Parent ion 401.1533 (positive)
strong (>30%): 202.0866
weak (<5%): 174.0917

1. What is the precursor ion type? [M+H]+
2. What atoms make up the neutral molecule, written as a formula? C21H24N2O4S
3. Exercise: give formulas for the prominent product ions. 202.0866 C12H12NO2+
4. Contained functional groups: amide; lactam; sulfonamide; benzene ring
5. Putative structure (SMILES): O=C(CCC1Cc2ccccc2NC1=O)NS(=O)(=O)c1cccc(C(C)C)c1
6. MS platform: Orbitrap ID-X
7. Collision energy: NCE 15
